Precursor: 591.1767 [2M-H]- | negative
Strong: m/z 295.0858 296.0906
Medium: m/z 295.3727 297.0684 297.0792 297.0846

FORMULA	C14H17ClN2O3
INSTRUMENT	Bruker timsTOF Pro 2
COLLISION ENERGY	20 eV
CCS	239.3
